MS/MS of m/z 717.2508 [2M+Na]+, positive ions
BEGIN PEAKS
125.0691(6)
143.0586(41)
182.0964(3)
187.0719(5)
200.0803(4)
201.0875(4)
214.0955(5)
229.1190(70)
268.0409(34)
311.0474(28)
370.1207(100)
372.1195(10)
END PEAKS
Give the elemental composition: C17H21N3O3S
Annotate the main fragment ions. 268.0409 C13H11NNaO2S+; 214.0955 C10H13N3NaO+; 200.0803 C9H11N3NaO+; 143.0586 C7H8N2Na+; 125.0691 C4H10N2NaO+
Annotated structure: CCCNC(=O)NCc1ccccc1NS(=O)(=O)c1ccccc1
Instrument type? Bruker timsTOF Pro 2
CE: 60 eV
Collision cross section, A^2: 262.6
